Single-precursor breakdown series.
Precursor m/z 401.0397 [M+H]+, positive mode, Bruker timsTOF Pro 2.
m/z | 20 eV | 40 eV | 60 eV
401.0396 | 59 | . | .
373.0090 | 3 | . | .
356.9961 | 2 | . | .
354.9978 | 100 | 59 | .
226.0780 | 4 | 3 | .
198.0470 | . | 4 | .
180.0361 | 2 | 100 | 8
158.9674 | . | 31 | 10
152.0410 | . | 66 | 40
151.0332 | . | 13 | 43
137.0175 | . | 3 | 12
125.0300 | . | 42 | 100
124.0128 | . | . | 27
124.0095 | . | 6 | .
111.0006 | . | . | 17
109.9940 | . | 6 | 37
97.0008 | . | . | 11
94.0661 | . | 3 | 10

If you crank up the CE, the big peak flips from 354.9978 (C14H12ClN2O3S2+) to 125.0300 (C6H7NS+).
Q: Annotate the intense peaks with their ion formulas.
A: 354.9978 C14H12ClN2O3S2+; 180.0361 C8H8N2OS+; 152.0410 C7H8N2S+; 151.0332 C7H7N2S+; 137.0175 C6H5N2S+; 125.0300 C6H7NS+
Q: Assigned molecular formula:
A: C16H17ClN2O4S2
Q: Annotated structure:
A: CCOC(=O)c1nc2c(s1)N(S(=O)(=O)c1cccc(Cl)c1)CCCC2
